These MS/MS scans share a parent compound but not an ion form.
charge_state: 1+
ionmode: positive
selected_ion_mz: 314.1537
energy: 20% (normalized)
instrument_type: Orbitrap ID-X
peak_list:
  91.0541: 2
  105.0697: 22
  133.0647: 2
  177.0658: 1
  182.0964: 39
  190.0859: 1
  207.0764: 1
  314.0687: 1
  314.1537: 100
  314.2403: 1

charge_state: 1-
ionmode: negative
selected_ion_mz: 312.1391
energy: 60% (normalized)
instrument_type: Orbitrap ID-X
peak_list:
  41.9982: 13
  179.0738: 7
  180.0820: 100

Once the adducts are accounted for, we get 313.1464 from 314.1537 as [M+H]+, 313.1464 from 312.1391 as [M-H]-.
Assigned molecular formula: C22H19NO
What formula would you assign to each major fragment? from the [M-H]- precursor, 180.0820 C13H10N-; 179.0738 C13H9N-; 41.9982 CNO-
Top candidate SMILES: O=C(CCc1ccccc1)Nc1ccc2c(c1)Cc1ccccc1-2
